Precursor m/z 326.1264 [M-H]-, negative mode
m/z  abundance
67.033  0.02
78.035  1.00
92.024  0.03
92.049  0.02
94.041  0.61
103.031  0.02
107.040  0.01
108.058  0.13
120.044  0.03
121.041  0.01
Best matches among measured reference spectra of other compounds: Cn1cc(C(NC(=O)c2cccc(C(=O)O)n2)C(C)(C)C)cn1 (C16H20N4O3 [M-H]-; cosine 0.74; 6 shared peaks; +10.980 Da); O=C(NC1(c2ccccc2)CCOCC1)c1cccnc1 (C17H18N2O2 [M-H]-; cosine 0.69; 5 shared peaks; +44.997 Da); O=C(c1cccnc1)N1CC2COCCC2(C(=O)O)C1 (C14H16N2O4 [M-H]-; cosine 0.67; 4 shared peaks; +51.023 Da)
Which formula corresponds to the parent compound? C16H17N5O3
Substructures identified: carboxylic acid, amide, pyridine, piperidine, pyrimidine
Structure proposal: O=C(NC1CCCN(c2ncccn2)C1)c1ccc(C(=O)O)nc1
Substance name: 5-{[1-(pyrimidin-2-yl)piperidin-3-yl]carbamoyl}pyridine-2-carboxylic acid
Instrument: Bruker timsTOF Pro 2
CE: 60 eV
Collision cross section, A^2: 181.3
